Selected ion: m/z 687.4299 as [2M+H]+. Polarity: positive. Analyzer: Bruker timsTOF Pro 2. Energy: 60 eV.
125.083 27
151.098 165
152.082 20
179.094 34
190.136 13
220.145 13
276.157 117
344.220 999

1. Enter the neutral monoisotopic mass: 343.2121
2. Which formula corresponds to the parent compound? C17H25N7O
3. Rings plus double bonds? 9
4. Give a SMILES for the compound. Cc1c(NC(=O)C2Cn3c(C)nnc3CN2C)cnn1C1CCCC1
